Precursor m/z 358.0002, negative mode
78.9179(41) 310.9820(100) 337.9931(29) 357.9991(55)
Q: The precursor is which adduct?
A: [M-H]-
Q: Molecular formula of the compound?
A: C16H11BrFN3O
Q: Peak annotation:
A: 337.9931 C16H9BrN3O-; 78.9179 Br-
Q: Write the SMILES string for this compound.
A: O=C(Nc1ccc(Br)cc1F)c1cccc(-n2cccn2)c1
Q: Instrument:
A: Bruker timsTOF Pro 2
Q: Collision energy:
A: 20 eV
Q: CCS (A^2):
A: 186.6
